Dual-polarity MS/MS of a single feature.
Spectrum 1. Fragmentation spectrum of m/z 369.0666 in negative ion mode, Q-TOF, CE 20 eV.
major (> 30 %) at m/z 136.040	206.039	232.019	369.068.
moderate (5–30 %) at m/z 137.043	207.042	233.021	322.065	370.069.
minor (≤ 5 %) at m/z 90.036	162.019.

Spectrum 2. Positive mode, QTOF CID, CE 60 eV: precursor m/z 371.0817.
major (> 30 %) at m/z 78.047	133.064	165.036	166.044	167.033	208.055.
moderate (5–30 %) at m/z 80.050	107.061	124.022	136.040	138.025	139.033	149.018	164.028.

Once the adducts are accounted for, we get 370.0739 from 369.0666 as [M-H]-, 370.0744 from 371.0817 as [M+H]+.
1. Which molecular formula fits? C17H14N4O4S
2. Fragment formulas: from the [M+H]+ precursor, 208.055 C9H10N3OS+, 166.044 C7H8N3S+, 149.018 C7H5N2S+, 136.040 C7H6NO2+, 78.047 C6H6+
3. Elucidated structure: c1ccc([N+](=O)[O-])c(CC(=O)Nc2nc3ccc(NC(C)=O)cc3s2)c1
